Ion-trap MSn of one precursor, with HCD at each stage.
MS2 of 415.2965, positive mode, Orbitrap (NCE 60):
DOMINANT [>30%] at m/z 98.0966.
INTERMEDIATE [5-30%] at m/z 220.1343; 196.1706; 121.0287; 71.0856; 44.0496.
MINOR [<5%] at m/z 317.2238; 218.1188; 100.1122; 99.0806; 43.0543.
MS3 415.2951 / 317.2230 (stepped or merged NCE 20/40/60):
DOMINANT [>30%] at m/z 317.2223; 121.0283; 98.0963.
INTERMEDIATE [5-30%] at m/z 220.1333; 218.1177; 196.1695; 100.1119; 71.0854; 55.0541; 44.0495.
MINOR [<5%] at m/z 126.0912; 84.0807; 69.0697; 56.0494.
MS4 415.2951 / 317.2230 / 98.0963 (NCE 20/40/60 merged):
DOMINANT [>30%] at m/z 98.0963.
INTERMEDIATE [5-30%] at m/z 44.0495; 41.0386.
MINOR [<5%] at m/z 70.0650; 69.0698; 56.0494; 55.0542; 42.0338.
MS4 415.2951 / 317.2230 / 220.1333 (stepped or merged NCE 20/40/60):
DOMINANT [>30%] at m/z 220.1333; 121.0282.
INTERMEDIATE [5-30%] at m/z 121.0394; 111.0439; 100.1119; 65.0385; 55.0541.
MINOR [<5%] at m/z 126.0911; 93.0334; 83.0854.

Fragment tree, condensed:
C25H39N2O3+, minus C6H10O gives C19H29N2O2+, minus C13H17NO2 gives C6H12N+
C25H39N2O3+, minus C6H10O gives C19H29N2O2+, minus C6H11N gives C13H18NO2+
1. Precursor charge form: [M+H]+
2. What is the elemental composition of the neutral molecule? C25H38N2O3
3. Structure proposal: CCC(CC)C(=O)N1CCCC(COc2ccc(C(=O)N3CCC(C)CC3)cc2)C1
4. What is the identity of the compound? 2-ETHYL-1-(3-{[4-(4-METHYLPIPERIDINE-1-CARBONYL)PHENOXY]METHYL}PIPERIDIN-1-YL)BUTAN-1-ONE
